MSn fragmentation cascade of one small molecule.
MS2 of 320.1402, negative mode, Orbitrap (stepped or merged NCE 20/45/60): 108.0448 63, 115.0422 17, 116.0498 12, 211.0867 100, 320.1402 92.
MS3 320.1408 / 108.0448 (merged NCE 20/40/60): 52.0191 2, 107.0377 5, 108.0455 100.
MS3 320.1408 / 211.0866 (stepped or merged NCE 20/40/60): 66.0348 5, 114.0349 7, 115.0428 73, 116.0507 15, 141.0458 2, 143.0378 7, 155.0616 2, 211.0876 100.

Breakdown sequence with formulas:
C19H18N3O2-, minus C13H12N2O gives C6H6NO-
C19H18N3O2-, minus C6H7NO gives C13H11N2O-
Adduct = [M-H]-
Formula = C19H19N3O2
Smiles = Cc1ccc(OC2CCN(C(=O)c3ccc4cc[nH]c4c3)C2)nc1
